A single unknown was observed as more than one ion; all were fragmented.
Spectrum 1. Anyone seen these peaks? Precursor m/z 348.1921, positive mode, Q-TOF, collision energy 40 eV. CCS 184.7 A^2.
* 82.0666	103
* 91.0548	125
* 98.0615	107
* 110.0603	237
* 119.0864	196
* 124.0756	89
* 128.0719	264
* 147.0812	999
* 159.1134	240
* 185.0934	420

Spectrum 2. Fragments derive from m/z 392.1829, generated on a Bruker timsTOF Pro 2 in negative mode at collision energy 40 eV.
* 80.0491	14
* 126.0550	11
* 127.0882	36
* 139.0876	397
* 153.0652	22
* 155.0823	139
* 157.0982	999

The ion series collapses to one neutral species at 347.1848 from 348.1921 as [M+H]+, 347.1847 from 392.1829 as [M+HCOO]-.
Neutral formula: C18H25N3O4. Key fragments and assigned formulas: from the [M+HCOO]- precursor, 157.0982 C7H13N2O2-, 155.0823 C7H11N2O2-, 139.0876 C7H11N2O-, 127.0882 C6H11N2O-. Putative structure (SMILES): CNC(=O)CC1CN(C(=O)NCc2ccc3c(c2)CCOC3)CC1O.
